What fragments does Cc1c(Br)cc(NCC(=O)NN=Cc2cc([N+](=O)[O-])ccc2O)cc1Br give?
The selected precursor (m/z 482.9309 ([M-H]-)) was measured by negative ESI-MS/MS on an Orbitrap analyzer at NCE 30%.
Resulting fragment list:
78.9188|47; 122.0372|2; 151.0276|3; 152.0354|8; 162.0309|100; 163.0149|46; 165.0305|17; 180.0414|28; 238.9820|2; 318.9077|45; 482.9292|29
